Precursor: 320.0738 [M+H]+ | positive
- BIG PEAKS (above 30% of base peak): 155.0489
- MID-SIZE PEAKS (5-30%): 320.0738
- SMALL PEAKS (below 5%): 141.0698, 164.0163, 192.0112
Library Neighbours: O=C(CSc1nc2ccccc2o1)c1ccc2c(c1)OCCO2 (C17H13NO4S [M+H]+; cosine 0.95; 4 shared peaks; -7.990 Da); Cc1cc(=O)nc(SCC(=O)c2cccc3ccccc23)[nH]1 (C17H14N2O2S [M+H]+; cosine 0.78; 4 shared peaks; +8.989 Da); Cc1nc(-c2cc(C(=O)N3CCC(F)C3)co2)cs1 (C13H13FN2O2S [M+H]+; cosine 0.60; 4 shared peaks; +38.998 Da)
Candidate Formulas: C19H13NO2S (-0.6 ppm), C11H17N3O4S2 (+1.5 ppm), C12H13N7S2 (-2.7 ppm), C14H16F3NS2 (-3.5 ppm); 35 CHNOPSFCl formulas within 5 ppm
Formula: C19H13NO2S
Precursor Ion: C19H14NO2S+
Smiles: c1(C(=O)CSc2nc3ccccc3o2)ccc2ccccc2c1
Name: 2-[(Benzoxazole-2-ylthio)acetyl]naphthalene
Instrument: Orbitrap ID-X
Collision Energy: NCE 20%
